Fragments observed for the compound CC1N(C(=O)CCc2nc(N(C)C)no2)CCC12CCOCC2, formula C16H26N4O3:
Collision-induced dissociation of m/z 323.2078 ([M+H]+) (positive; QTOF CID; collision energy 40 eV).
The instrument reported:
> 238.144	100
> 168.077	10 C7H10N3O2+
> 139.112	10 C9H15O+
> 121.101	45 C9H13+
> 109.101	23 C8H13+
> 105.070	6 C8H9+
> 100.039	15
> 95.086	32 C7H11+
> 93.070	35 C7H9+
> 79.054	10 C6H7+
> 67.054	7 C5H7+
CCS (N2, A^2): 180.4
